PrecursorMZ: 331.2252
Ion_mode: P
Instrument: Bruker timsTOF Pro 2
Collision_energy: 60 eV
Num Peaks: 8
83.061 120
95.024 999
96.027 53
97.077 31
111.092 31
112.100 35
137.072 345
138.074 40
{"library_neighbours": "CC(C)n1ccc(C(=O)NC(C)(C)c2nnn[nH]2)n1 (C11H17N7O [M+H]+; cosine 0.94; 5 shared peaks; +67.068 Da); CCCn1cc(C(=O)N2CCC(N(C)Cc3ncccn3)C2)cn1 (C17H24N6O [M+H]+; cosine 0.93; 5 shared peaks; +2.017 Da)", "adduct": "[M+H]+", "neutral_mass": "330.2168", "candidate_formulas": "C14H27FN6O2 (-0.1 ppm), C17H26N6O (+3.4 ppm), C21H30O3 (-4.8 ppm); 17 CHNOPSFCl formulas within 10 ppm", "formula": "C17H26N6O", "fragments": "137.072 C7H9N2O+, 95.024 C4H3N2O+, 83.061 C4H7N2+", "smiles": "CCCn1cc(C(=O)N2CCN(CC)C(c3nccn3C)C2)cn1", "name": "1-ethyl-2-(1-methyl-1H-imidazol-2-yl)-4-(1-propyl-1H-pyrazole-4-carbonyl)piperazine"}
